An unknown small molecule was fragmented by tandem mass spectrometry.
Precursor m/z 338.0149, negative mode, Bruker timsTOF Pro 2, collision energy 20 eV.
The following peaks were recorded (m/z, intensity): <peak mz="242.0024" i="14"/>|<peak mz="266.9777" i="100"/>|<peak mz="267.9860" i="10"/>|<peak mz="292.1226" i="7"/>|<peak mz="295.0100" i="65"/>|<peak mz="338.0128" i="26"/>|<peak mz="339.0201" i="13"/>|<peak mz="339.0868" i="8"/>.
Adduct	[M-H]-
Formula	C13H14BrN3O3
Smiles	Cc1cc(Br)ccc1NC(=O)CN1CCC(=O)NC1=O
